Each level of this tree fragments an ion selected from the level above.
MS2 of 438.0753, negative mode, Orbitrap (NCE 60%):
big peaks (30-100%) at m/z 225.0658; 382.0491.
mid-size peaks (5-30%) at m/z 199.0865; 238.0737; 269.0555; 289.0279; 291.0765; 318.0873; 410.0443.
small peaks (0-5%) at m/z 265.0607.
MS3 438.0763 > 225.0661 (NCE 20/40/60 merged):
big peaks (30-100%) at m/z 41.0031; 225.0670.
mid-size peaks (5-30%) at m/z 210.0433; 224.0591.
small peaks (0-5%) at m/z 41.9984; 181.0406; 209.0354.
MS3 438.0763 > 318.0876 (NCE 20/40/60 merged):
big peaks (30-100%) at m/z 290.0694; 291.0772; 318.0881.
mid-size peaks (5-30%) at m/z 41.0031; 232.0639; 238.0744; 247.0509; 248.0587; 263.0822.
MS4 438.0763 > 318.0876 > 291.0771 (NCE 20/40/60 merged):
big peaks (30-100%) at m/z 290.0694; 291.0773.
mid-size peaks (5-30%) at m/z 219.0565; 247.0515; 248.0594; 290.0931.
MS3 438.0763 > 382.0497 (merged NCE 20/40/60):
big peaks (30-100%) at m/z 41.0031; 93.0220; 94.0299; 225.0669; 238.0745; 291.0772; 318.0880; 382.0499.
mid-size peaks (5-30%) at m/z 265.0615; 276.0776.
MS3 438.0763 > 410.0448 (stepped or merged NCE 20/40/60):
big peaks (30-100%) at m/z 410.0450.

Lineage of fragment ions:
C21H16N3O6S- -(C8H7NO4S)-> C13H9N2O2-
C21H16N3O6S- -(C3H4O)-> C18H12N3O5S-
C21H16N3O6S- -(C2H4)-> C19H12N3O6S-
adduct	[M-H]-
formula	C21H17N3O6S
smiles	CN1C(=O)c2cc(S(=O)(=O)Nc3ccc4c(c3)OCCO4)ccc2Oc2cccnc21
